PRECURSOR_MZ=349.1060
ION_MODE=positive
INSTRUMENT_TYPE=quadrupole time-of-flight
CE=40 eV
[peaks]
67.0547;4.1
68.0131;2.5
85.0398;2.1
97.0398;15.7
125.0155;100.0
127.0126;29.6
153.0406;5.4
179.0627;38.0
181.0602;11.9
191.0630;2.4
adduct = [M+H]+
formula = C16H17ClN4O3
fragments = 179.0627 C11H12Cl+, 153.0406 C5H5N4O2+, 125.0155 C7H6Cl+
smiles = O=C(Cn1cc(C(=O)O)nn1)NC1(c2cccc(Cl)c2)CCCC1
